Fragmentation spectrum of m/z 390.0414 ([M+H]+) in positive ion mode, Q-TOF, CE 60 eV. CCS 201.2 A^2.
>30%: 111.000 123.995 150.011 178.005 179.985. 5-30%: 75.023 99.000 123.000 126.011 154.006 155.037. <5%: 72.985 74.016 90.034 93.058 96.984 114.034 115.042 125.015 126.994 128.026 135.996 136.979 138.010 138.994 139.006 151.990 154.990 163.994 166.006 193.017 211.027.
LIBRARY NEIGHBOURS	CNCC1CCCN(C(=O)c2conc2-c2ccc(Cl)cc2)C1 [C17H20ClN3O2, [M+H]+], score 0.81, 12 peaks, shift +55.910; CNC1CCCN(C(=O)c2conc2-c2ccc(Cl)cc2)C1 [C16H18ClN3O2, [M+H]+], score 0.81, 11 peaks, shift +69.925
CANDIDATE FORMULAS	C18H13Cl2N3O3 (+1.9 ppm), C10H17Cl2N5O5S (+3.5 ppm), C13H7N7O8 (-3.8 ppm), C14H11ClF3N5OS (+4.2 ppm), C12H13ClF4N3O3P (+5.7 ppm); 194 CHNOPSFCl formulas within 10 ppm
FORMULA	C18H13Cl2N3O3
SMILES	CNC(=O)c1ccc(NC(=O)c2cc(-c3cccc(Cl)c3)no2)cc1Cl
